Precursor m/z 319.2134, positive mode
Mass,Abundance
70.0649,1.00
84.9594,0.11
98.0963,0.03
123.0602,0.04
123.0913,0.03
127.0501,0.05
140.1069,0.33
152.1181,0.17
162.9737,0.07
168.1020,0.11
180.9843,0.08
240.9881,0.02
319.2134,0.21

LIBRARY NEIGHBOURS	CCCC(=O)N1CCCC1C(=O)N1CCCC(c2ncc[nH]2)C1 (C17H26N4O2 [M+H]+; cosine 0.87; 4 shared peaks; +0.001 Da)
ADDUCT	[M+H]+
FORMULA	C17H26N4O2
FRAGMENTS	152.1181 C8H14N3+; 140.1069 C8H14NO+; 70.0649 C4H8N+
GROUPS	amide, pyrrolidine, imidazole
SMILES	CCCC(=O)N1CCCC1C(=O)N1CCC(c2nccn2C)C1
INSTRUMENT	Orbitrap ID-X
COLLISION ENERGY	NCE 20/30/60 merged
